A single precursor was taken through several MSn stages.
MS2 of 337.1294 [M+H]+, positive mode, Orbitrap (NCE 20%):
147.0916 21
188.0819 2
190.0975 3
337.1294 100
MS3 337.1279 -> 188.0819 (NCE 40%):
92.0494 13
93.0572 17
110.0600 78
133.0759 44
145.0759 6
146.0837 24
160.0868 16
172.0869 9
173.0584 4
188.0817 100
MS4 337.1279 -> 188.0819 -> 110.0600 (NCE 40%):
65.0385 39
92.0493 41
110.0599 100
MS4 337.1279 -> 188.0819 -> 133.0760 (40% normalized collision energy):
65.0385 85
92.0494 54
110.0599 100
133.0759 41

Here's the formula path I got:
C18H17N4O3+ -(C8H7NO2)-> C10H10N3O+ -(C2HNO)-> C8H9N2+
- Based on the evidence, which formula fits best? C18H16N4O3
- Please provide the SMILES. Cc1ccn2c(C(=O)NN=Cc3ccc4c(c3)OCO4)c(C)nc2c1
